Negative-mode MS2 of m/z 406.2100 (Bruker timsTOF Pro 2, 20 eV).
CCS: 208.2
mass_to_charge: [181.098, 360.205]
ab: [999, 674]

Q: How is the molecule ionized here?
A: [M+HCOO]-
Q: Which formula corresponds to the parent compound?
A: C18H27N5O3
Q: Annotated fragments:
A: 360.205 C18H26N5O3-, 181.098 C9H13N2O2-
Q: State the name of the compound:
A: 2-({[6-(morpholin-4-yl)pyridin-3-yl]carbamoyl}amino)cycloheptane-1-carboxamide
Q: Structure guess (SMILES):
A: NC(=O)C1CCCCCC1NC(=O)Nc1ccc(N2CCOCC2)nc1
